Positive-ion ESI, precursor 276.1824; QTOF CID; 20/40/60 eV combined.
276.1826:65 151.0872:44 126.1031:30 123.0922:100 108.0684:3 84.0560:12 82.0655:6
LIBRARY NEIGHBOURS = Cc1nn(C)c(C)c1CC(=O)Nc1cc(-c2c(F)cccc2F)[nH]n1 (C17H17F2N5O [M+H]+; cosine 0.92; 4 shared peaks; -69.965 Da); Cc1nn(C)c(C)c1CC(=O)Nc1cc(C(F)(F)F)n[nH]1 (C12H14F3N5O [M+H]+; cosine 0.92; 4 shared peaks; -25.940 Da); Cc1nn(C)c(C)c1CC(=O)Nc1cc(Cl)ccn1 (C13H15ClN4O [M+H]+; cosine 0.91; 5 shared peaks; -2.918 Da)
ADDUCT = [M+H]+
CANDIDATE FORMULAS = C14H21N5O (+1.9 ppm), C11H22FN5O2 (-2.3 ppm), C12H26N3O2P (-4.1 ppm), C13H25NO5 (+6.7 ppm); 7 CHNOPSFCl formulas within 10 ppm
FORMULA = C14H21N5O
GROUPS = amide; pyrazole
NAME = N-[3-(propan-2-yl)-1H-pyrazol-5-yl]-2-(1,3,5-trimethyl-1H-pyrazol-4-yl)acetamide
SMILES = Cc1nn(C)c(C)c1CC(=O)Nc1cc(C(C)C)n[nH]1
